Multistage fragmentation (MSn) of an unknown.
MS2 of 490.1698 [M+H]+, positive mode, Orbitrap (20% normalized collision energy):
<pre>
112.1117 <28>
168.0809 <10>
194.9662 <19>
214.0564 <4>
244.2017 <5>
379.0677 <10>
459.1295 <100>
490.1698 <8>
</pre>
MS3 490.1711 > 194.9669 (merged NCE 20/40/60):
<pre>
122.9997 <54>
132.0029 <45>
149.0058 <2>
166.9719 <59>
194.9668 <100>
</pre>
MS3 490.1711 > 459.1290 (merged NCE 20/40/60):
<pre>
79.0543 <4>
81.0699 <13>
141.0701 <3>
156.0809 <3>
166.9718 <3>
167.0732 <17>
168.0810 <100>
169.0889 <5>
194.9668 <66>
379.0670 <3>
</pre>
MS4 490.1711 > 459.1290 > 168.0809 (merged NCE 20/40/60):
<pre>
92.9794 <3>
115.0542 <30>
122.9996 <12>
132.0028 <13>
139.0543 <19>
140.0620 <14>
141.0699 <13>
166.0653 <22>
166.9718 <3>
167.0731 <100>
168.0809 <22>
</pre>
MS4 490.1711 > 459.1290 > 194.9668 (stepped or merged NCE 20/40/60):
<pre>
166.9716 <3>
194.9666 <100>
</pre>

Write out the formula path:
C28H29ClN3OS+ -(C19H25N3)-> C9H4ClOS+
C28H29ClN3OS+ -(CH5N)-> C27H24ClN2OS+ -(C15H14ClNOS)-> C12H10N+
C28H29ClN3OS+ -(CH5N)-> C27H24ClN2OS+ -(C18H20N2)-> C9H4ClOS+
Empirical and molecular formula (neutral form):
C28H28ClN3OS
Predicted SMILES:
CNC1CCC(N(Cc2cccc(-c3ccncc3)c2)C(=O)c2sc3ccccc3c2Cl)CC1
